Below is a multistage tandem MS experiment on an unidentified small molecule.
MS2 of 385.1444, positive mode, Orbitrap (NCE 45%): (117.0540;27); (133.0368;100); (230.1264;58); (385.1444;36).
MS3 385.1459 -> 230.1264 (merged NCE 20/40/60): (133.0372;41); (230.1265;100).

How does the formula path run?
C18H20F2N4NaO2+ -(C7H3F2NO)-> C11H17N3NaO+
Which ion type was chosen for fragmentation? [M+Na]+. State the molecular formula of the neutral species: C18H20F2N4O2. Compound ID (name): N-(2,6-Difluorophenyl)-3-[(5-methylpyrimidin-2-yl)oxymethyl]piperidine-1-carboxamide. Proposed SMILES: C1CCC(COc2ncc(C)cn2)CN1C(=O)Nc1c(F)cccc1F.
